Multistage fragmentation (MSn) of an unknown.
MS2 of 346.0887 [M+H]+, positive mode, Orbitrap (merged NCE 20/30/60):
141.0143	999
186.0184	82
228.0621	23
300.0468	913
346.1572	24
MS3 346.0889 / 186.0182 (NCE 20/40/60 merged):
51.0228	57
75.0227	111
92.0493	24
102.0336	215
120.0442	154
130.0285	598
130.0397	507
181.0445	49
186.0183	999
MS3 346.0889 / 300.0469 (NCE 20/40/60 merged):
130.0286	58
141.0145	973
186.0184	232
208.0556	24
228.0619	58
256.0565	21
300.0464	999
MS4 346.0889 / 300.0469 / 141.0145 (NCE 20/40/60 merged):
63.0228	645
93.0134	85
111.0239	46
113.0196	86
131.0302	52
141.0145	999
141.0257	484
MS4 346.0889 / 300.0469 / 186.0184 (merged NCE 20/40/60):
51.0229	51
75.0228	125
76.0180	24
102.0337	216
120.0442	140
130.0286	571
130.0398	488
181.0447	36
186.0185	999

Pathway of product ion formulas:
C18H14F2NO4+, minus C8H10F2O gives C10H4NO3+
C18H14F2NO4+, minus C2H6O gives C16H8F2NO3+, minus C9H5NO2 gives C7H3F2O+
C18H14F2NO4+, minus C2H6O gives C16H8F2NO3+, minus C6H4F2 gives C10H4NO3+
From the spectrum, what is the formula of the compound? C18H13F2NO4
Canonical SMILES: CCOC(=O)c1oc2ccccc2c1NC(=O)c1c(F)cccc1F
